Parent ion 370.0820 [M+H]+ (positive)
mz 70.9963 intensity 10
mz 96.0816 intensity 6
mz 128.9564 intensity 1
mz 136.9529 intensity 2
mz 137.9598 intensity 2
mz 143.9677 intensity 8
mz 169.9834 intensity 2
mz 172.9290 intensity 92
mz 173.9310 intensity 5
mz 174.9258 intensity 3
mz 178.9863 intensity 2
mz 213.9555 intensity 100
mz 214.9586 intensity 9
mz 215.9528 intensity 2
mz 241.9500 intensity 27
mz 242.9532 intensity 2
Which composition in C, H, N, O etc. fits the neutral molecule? C16H20ClN3OS2
Assign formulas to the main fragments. 241.9500 C9H5ClNOS2+; 213.9555 C8H5ClNS2+; 96.0816 C6H10N+
Structural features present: amide, secondary amine, piperidine, thiophene, thiazole, aryl chloride
What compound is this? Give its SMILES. CNCC1CCCN(C(=O)c2sc(-c3ccc(Cl)s3)nc2C)C1
Instrument: Bruker timsTOF Pro 2
Collision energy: 60 eV
CCS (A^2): 191.1
